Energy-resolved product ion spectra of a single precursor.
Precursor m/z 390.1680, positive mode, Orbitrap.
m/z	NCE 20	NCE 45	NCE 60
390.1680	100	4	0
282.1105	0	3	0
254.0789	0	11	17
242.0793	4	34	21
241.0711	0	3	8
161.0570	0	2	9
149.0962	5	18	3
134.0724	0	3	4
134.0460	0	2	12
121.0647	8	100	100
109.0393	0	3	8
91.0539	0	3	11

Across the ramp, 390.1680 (C20H20N7O2+) is the base peak at the low end and 121.0647 (C8H9O+) at the high end.
1. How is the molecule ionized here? [M+H]+
2. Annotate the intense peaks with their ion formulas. 254.0789 C11H8N7O+, 242.0793 C10H8N7O+, 149.0962 C10H13O+, 121.0647 C8H9O+, 91.0539 C7H7+
3. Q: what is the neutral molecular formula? C20H19N7O2
4. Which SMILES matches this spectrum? COc1ccc(CCCn2ncc3c2nc(N)n2nc(-c4ccco4)nc32)cc1
